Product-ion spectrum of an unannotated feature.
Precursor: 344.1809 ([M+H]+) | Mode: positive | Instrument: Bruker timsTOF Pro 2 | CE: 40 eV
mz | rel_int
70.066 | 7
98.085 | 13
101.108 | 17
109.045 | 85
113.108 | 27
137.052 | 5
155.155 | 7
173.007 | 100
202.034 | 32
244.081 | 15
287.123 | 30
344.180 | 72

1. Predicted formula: C16H26FN3O2S
2. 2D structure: Cc1cc(F)cc(S(=O)(=O)NCC(C)CN2CCN(C)CC2)c1
3. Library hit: 3-fluoro-5-methyl-N-[2-methyl-3-(4-methylpiperazin-1-yl)propyl]benzene-1-sulfonamide
